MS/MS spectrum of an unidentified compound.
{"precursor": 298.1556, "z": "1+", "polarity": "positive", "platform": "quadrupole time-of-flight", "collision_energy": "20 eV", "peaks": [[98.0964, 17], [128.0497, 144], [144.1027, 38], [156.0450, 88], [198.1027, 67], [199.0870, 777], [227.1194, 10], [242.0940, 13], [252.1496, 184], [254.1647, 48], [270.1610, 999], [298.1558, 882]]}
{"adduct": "[M+H]+", "neutral_mass": "297.1477", "fragments": "270.1610 C16H20N3O+, 254.1647 C16H20N3+, 252.1496 C16H18N3+, 199.0870 C12H11N2O+, 198.1027 C12H12N3+, 156.0450 C10H6NO+, 128.0497 C9H6N+", "formula": "C17H19N3O2", "smiles": "CC(C)C1C(=O)NCCN1C(=O)c1nccc2ccccc12", "name": "4-(isoquinoline-1-carbonyl)-3-(propan-2-yl)piperazin-2-one"}
